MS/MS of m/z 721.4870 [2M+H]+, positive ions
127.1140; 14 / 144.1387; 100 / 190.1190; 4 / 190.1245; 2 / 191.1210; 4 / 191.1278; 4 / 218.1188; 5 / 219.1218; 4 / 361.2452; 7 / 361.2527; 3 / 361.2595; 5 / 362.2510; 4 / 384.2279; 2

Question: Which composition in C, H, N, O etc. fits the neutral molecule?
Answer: C21H32N2O3
Question: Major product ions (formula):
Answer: 218.1188 C13H16NO2+, 144.1387 C8H18NO+
Question: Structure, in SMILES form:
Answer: c1(C(=O)NC(C(=O)NC(C)CCC2CCCO2)C(C)C)ccccc1C
Question: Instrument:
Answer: Bruker timsTOF Pro 2
Question: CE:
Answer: 40 eV
